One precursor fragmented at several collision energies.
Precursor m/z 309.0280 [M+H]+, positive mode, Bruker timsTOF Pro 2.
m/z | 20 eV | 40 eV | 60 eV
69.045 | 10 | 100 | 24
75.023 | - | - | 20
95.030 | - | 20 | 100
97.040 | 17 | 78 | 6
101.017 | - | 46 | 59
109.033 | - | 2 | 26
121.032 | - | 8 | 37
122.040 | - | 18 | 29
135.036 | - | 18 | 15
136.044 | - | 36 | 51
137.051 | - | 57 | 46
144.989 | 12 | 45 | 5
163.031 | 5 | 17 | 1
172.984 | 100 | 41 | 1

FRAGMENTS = 163.031 C8H7N2S+, 144.989 C4H5N2S2+, 137.051 C7H6FN2+, 136.044 C7H5FN2+, 135.036 C7H4FN2+, 101.017 C3H5N2S+, 95.030 C6H4F+, 75.023 C6H3+
FORMULA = C12H9FN4OS2
SMILES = Cc1nnc(SCc2nc(-c3ccc(F)cc3)no2)s1
